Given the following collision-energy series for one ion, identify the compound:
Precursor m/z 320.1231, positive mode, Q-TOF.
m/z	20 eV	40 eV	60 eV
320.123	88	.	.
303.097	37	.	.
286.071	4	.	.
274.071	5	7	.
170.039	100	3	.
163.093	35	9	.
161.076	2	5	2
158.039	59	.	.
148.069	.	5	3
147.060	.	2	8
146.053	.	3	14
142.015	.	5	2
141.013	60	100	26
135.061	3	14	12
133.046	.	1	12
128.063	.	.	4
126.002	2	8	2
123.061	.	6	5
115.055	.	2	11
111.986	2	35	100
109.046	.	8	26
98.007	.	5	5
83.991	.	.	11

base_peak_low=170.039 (C6H8N3OS+); base_peak_high=111.986 (C4H2NOS+)
Adduct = [M+H]+
Fragments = 303.097 C16H16FN2OS+; 170.039 C6H8N3OS+; 163.093 C11H12F+; 158.039 C10H5FN+; 146.053 C10H7F+; 141.013 C5H5N2OS+; 135.061 C9H8F+; 133.046 C9H6F+
Formula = C16H18FN3OS
Smiles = CC1CCN(C(=O)c2csc(CN)n2)C1c1cccc(F)c1
Name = 1-{4-[2-(3-fluorophenyl)-3-methylpyrrolidine-1-carbonyl]-1,3-thiazol-2-yl}methanamine
